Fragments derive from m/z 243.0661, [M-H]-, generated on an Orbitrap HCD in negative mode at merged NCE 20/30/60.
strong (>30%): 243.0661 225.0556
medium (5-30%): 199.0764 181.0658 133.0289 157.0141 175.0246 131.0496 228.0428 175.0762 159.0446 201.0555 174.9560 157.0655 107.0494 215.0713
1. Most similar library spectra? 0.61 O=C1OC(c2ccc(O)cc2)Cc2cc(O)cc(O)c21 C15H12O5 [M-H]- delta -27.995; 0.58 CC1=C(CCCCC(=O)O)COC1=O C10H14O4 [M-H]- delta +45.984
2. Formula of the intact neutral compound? C14H12O4
3. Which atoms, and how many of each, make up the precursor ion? C14H11O4-
4. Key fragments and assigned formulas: 225.0556 C14H9O3-, 215.0713 C13H11O3-, 199.0764 C13H11O2-, 181.0658 C13H9O-, 133.0289 C8H5O2-, 107.0494 C7H7O-
5. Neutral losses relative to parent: H2O (water) to 225.0556, CO (carbon monoxide) to 215.0713
6. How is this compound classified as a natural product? Shikimates and Phenylpropanoids > Stilbenoids
7. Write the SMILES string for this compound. Oc1cc(O)cc(C=Cc2c(O)cccc2O)c1
8. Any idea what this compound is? Gnetol
9. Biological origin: Gnetum ula, Gnetum montanum, Gnetum klossii, Gnetum hainanense and 4 more
